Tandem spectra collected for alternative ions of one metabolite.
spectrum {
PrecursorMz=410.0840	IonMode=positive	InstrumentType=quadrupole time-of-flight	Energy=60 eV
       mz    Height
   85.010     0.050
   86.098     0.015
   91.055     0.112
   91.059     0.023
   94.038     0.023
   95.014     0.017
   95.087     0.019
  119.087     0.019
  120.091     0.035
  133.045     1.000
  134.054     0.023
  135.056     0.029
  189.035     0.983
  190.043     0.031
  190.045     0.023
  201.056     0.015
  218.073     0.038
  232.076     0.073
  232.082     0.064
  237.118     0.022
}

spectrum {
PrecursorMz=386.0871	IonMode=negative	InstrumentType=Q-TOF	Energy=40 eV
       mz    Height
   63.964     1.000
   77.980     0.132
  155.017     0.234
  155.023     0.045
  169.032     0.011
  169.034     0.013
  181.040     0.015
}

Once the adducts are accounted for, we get 387.0948 from 410.0840 as [M+Na]+; 387.0944 from 386.0871 as [M-H]-.
formula: C20H18FNO4S
fragments: from the [M+Na]+ precursor, 190.043 C11H7FO2+; 189.035 C11H6FO2+; 133.045 C9H6F+
smiles: O=C(NCCS(=O)(=O)Cc1ccccc1)c1ccc(-c2ccccc2F)o1
name: 5-(2-fluorophenyl)-N-(2-phenylmethanesulfonylethyl)furan-2-carboxamide
